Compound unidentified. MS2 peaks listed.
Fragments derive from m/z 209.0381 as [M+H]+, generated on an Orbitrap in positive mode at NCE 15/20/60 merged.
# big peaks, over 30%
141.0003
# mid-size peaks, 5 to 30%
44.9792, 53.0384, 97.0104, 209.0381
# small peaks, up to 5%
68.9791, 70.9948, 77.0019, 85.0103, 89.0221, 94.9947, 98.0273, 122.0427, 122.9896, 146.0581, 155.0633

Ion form [M+H]+; neutral M computed as 209.0381 - 1.0073 = 208.0308.
6 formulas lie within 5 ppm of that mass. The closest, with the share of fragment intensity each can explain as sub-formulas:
C9H8N2O2S +0.8 ppm, 93%
C7H10FO4P +3.6 ppm, 8%
C6H9FN2O3S -4.7 ppm, 92%
Candidate C9H8N2O2S preferred (+0.8 ppm, RDBE 7); candidates such as C6H9FN2O3S achieve the same coverage only with more heteroatom kinds.
Annotated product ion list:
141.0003 C6H5O2S+, loss of C3H4N2
122.9896 C6H3OS+, loss of C3H6N2O
97.0104 C5H5S+, loss of C4H4N2O2
94.9947 C5H3S+, loss of C4H6N2O2
Solution: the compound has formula C9H8N2O2S and SMILES O=C(O)c1cc(Cn2cccn2)cs1.
